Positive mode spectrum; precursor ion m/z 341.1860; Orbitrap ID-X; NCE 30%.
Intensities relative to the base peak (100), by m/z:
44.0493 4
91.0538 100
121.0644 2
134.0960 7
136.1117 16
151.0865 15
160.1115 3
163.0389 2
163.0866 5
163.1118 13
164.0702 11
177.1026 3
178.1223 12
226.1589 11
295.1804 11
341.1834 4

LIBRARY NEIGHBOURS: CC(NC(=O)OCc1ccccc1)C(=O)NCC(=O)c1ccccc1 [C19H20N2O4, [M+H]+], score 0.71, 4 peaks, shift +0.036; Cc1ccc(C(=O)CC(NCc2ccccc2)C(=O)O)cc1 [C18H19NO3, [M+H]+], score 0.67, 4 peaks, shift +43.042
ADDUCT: [M+H]+
FORMULA: C20H24N2O3
FRAGMENTS: 295.1804 C19H23N2O+, 178.1223 C11H16NO+, 164.0702 C9H10NO2+, 136.1117 C9H14N+, 91.0538 C7H7+
NEUTRAL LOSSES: CH2O2 (formic acid (or H2O + CO)) to 295.1804
SMILES: CCc1cccc(C)c1NC(=O)CC(NCc1ccccc1)C(=O)O
NAME: 2-(benzylamino)-4-((2-ethyl-6-methylphenyl)amino)-4-oxobutanoic acid
